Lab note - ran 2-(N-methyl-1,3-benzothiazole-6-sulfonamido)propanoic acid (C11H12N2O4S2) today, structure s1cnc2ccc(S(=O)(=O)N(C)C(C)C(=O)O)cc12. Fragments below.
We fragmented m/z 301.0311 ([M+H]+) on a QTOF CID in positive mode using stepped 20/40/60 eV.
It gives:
m/z 135.014 ab 100
m/z 301.032 ab 80
m/z 229.010 ab 8
m/z 108.003 ab 7
m/z 137.011 ab 6
m/z 134.006 ab 5
m/z 91.042 ab 3
m/z 163.033 ab 2
